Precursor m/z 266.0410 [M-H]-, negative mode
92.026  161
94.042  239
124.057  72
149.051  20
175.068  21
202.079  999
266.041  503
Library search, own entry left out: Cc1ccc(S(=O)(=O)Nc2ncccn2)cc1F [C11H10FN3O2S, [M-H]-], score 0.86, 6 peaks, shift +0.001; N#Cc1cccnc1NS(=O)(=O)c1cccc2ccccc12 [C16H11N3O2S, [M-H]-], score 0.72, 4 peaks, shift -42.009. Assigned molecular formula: C11H10FN3O2S. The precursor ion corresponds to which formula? C11H9FN3O2S-. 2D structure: Cc1cc(F)cc(S(=O)(=O)Nc2ncccn2)c1. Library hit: 3-fluoro-5-methyl-N-(pyrimidin-2-yl)benzene-1-sulfonamide. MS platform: Bruker timsTOF Pro 2. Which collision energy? 20/40/60 eV combined. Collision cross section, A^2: 155.5.
